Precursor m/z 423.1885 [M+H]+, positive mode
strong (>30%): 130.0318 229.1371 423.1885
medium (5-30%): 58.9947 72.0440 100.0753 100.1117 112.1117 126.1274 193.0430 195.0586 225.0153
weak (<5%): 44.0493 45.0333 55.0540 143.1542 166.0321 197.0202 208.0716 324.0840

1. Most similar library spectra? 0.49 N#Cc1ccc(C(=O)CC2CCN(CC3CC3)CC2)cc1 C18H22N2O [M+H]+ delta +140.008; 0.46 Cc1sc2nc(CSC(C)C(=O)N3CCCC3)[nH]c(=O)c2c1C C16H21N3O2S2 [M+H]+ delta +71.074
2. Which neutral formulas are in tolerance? C20H30N4O2S2 (+0.5 ppm), C12H32ClN6O6P (+0.7 ppm), C19H26F4N2O4 (-3.9 ppm); 80 CHNOPSFCl formulas within 5 ppm
3. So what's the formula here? C20H30N4O2S2
4. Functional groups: amide; tertiary amine; thioether; piperidine; thiophene; pyrimidine
5. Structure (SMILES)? C(=O)(NCCN1CCCC(C)C1)C(C)SCc1nc2sc(C)c(C)c2c(=O)[nH]1
6. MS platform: Orbitrap ID-X
7. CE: NCE 20/30/60 merged
